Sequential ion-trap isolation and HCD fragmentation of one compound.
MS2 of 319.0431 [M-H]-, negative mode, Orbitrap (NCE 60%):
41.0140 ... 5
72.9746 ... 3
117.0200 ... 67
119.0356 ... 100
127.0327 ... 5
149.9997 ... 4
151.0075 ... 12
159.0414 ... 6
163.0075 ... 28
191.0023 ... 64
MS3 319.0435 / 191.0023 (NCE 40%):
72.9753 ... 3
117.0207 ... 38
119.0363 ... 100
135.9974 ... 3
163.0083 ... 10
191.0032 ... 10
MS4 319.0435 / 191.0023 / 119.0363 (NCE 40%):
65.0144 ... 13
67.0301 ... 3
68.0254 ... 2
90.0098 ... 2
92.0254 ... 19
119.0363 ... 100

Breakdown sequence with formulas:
C12H11N6OS2-, minus C5H8N2S gives C7H3N4OS-, minus C2OS gives C5H3N4-
Formula:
C12H12N6OS2
Identify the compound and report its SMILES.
n1c(NC(=O)CSc2ncnc3nc[nH]c23)sc(C)c1C
